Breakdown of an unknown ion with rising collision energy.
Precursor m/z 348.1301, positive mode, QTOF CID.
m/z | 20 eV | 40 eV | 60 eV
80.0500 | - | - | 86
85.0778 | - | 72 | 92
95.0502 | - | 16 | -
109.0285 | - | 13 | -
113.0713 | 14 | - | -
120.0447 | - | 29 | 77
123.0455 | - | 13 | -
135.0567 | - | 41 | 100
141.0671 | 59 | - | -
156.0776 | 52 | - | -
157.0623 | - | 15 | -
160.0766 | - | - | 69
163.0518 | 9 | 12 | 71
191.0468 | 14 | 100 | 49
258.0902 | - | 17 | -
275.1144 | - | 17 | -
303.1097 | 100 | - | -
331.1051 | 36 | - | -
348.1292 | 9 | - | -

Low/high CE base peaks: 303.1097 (C14H15N4O4+) / 135.0567 (C7H7N2O+).
adduct: [M+H]+
fragments: 331.1051 C15H15N4O5+; 303.1097 C14H15N4O4+; 275.1144 C13H15N4O3+; 191.0468 C9H7N2O3+; 163.0518 C8H7N2O2+; 156.0776 C6H10N3O2+; 141.0671 C6H9N2O2+; 135.0567 C7H7N2O+
formula: C15H17N5O5
smiles: Cc1occc1-c1cc(NC(=O)N2CCN(CC(N)=O)C(=O)C2)no1
